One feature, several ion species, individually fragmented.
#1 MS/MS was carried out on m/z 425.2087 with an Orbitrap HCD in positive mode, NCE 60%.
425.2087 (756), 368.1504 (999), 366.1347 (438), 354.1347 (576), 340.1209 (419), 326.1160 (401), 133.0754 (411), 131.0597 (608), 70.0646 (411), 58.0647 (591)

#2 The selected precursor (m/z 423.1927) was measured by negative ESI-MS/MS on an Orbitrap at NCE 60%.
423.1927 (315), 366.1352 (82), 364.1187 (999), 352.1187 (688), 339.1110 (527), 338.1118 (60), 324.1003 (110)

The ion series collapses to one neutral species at 424.2014 from 425.2087 as [M+H]+, 424.2000 from 423.1927 as [M-H]-.
Formula	C25H24N6O
Fragments	from the [M+H]+ precursor, 368.1504 C22H18N5O+; 366.1347 C22H16N5O+; 354.1347 C21H16N5O+; 70.0646 C4H8N+; 58.0647 C3H8N+
Smiles	CN1CCN(c2ccc3nc(-c4ccc5nc(-c6cccc(O)c6)[nH]c5c4)[nH]c3c2)CC1
Name	meta-Hoechst
